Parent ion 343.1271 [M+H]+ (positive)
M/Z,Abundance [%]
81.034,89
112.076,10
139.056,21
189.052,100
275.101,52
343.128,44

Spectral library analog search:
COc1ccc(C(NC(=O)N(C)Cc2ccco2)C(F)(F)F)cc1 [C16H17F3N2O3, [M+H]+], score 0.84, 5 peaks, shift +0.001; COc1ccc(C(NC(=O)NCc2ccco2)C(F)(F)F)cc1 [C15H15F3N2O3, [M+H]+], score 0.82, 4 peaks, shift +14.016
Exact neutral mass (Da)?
342.1191
Formulas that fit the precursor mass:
C16H17F3N2O3 (+2.0 ppm), C17H24FO2PS (-6.0 ppm), C12H13F3N8O (+9.9 ppm); 78 CHNOPSFCl formulas within 10 ppm
Proposed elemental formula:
C16H17F3N2O3
Structure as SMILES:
COc1ccc(C(NC(=O)N(C)Cc2ccco2)C(F)F)cc1F
MS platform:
Bruker timsTOF Pro 2
Collision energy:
20 eV
CCS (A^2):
173.1
